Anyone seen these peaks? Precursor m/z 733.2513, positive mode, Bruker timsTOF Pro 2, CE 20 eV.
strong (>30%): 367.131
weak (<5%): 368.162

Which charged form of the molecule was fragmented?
[2M+H]+
Assigned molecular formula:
C20H18N2O5
